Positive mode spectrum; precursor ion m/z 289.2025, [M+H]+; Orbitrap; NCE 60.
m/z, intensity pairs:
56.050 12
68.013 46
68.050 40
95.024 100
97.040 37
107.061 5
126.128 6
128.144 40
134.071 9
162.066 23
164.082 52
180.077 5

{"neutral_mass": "288.1950", "precursor_ion": "C16H25N4O+", "fragments": "164.082 C8H10N3O+; 162.066 C8H8N3O+; 134.071 C7H8N3+; 128.144 C8H18N+; 126.128 C8H16N+; 68.050 C4H6N+; 68.013 C3H2NO+; 56.050 C3H6N+", "formula": "C16H24N4O", "groups": "amide; piperidine; pyrimidine", "smiles": "CCC1(C)CCN(C(=O)c2cnc(C3CC3)nc2N)CC1"}
